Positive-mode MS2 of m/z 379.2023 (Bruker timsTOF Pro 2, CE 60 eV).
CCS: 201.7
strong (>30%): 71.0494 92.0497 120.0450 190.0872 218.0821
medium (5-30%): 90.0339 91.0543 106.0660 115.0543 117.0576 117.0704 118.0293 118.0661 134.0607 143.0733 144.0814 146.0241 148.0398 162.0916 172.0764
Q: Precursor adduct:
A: [M+H]+
Q: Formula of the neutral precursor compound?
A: C23H26N2O3
Q: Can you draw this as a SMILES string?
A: Cc1cc(C)c2c(c1)CCN(C(=O)c1cccc(NC(=O)C3CCCO3)c1)C2
